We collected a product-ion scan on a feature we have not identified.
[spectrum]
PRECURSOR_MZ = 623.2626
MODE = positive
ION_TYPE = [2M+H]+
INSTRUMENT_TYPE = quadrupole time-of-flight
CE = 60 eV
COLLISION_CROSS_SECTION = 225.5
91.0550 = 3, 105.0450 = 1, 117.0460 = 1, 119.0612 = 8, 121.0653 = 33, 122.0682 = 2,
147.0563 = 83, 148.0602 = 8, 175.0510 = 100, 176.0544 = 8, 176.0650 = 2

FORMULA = C17H17N3O3
SMILES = COc1cccc(CNC(=O)Cn2ccc(C)c(C#N)c2=O)c1
